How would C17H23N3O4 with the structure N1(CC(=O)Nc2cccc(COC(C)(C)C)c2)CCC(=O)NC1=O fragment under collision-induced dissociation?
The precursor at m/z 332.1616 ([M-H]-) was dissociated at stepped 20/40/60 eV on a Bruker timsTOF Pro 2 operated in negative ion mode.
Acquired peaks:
mz | Intensity | Ion
----- | ----- | -----
127.0514 | 0.02 | C5H7N2O2-
178.1236 | 0.09 | C11H16NO-
235.1459 | 0.13 | C13H19N2O2-
247.1452 | 0.03 | C14H19N2O2-
261.1249 | 1.00 | C14H17N2O3-
289.1564 | 0.13 | C16H21N2O3-
332.1627 | 0.14 | C17H22N3O4-
Ion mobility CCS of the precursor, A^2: 189.4
